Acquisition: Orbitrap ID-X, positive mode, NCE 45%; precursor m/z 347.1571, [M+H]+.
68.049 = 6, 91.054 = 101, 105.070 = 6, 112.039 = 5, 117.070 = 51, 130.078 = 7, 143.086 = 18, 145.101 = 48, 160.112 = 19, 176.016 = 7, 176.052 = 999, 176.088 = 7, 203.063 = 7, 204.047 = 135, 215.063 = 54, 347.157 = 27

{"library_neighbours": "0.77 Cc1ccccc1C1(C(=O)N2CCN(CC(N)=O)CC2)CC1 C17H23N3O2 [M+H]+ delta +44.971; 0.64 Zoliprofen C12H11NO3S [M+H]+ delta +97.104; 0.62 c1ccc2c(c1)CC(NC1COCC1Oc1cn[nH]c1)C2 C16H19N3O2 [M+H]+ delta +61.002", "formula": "C19H20F2N2O2", "rdbe": "10", "smiles": "O=C(c1cc(OCC(F)F)ccn1)N1CCC(Cc2ccccc2)C1"}
